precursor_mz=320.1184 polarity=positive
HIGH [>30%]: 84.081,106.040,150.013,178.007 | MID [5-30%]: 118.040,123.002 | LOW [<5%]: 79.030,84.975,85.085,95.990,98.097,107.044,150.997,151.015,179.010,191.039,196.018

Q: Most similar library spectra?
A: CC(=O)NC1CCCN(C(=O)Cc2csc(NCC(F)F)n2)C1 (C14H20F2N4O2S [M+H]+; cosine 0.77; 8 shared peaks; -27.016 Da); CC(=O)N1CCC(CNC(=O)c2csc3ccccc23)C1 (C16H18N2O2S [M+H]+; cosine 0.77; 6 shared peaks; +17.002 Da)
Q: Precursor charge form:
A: [M+H]+
Q: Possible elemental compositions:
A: C8H23Cl2N7S (-0.5 ppm), C14H17N5O2S (+2.6 ppm), C9H15F2N9S (-8.8 ppm); 53 CHNOPSFCl formulas within 10 ppm
Q: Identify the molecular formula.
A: C14H17N5O2S
Q: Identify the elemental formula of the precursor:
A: C14H18N5O2S+
Q: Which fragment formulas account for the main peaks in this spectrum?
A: 191.039 C8H7N4S+; 178.007 C7H4N3OS+; 150.013 C6H4N3S+; 123.002 C5H3N2S+; 84.081 C5H10N+; 79.030 C4H3N2+
Q: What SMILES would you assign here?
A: c1[nH]ncc1-c1nc(C(=O)N(C)C2CCCCNC2=O)cs1
Q: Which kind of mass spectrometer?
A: Bruker timsTOF Pro 2
Q: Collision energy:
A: 60 eV
Q: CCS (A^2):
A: 172.8
